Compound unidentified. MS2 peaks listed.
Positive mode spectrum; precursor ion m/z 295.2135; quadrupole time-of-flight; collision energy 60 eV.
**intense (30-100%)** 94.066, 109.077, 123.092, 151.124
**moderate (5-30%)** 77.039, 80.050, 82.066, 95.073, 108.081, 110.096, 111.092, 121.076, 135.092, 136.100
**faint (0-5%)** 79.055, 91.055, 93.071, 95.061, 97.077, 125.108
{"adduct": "[M+H]+", "neutral_mass": "294.2056", "precursor_ion": "C15H27N4O2+", "fragments": "151.124 C9H15N2+, 123.092 C7H11N2+, 109.077 C6H9N2+, 95.073 C6H9N+, 94.066 C6H8N+", "formula": "C15H26N4O2", "rdbe": "5", "groups": "urea; pyrazole", "smiles": "Cc1nn(C)c(C)c1CC(C)NC(=O)NC1CCCOC1"}
